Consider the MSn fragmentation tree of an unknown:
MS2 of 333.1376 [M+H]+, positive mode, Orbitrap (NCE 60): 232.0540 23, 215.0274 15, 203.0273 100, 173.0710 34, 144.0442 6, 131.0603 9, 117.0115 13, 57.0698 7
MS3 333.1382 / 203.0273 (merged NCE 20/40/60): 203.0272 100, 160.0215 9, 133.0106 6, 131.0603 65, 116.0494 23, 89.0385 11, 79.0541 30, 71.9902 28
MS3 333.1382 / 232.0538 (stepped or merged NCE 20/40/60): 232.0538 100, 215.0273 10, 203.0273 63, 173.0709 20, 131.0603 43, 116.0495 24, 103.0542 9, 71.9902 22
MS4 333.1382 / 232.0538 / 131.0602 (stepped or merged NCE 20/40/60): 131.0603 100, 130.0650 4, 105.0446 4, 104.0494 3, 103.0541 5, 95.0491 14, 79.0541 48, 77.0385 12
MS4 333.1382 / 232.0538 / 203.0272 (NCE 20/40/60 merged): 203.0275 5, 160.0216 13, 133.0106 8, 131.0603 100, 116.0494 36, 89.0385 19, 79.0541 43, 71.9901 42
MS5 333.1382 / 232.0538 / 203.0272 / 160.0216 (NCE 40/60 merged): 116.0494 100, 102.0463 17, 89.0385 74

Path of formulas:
C16H21N4O2S+, minus C6H14N2O gives C10H7N2OS+
C16H21N4O2S+, minus C5H11NO gives C11H10N3OS+, minus CH3N gives C10H7N2OS+, minus CHNO gives C9H6NS+
{"formula": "C16H20N4O2S", "smiles": "CC(C)(C)NC(=O)CSc1nc(=O)c(-c2ccccc2)c(N)[nH]1"}
